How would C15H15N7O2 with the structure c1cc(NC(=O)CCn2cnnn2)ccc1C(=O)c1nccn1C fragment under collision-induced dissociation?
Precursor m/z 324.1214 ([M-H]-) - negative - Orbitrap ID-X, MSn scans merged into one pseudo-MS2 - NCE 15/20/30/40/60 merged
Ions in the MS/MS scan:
big peaks (>30%) | 200.0820
mid-size peaks (5-30%) | 65.0142,69.0201,81.0455,185.0588,296.1135,324.1194
small peaks (<5%) | 184.0509
